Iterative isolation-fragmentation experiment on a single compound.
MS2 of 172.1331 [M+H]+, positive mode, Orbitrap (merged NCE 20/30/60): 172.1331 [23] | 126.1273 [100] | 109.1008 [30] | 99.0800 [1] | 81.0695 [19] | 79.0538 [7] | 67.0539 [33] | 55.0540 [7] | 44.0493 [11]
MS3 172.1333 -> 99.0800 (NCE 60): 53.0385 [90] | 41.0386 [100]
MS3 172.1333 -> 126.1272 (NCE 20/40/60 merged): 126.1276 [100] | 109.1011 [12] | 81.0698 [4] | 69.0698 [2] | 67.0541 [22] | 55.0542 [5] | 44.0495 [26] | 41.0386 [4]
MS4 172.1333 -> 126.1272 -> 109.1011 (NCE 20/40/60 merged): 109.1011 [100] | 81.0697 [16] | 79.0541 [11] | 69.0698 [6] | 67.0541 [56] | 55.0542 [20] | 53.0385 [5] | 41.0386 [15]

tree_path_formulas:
C9H18NO2+ -(C3H7NO)-> C6H11O+
C9H18NO2+ -(CH2O2)-> C8H16N+ -(H3N)-> C8H13+
formula	C9H17NO2
name	2-amino-2-cyclohexylpropanoic acid
smiles	CC(N)(C(=O)O)C1CCCCC1
